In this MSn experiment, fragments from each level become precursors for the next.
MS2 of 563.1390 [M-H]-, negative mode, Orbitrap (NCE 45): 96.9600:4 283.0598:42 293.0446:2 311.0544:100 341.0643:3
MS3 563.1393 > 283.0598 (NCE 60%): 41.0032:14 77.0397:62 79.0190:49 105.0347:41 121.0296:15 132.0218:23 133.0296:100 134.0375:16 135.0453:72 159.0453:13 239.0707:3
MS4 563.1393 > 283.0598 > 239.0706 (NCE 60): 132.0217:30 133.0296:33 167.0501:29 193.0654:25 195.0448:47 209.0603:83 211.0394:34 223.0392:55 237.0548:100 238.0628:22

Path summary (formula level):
C26H27O14- -(C10H16O9)-> C16H11O5- -(CO2)-> C15H11O3-
From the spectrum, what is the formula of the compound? C26H28O14. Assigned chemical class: Isoflavonoids / Isoflavonoid C-glycosides. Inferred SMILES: O=c1c(-c2ccc(O)cc2)coc2c(C3OC(CO)C(O)C(OC4OCC(O)C(O)C4O)C3O)c(O)cc(O)c12.
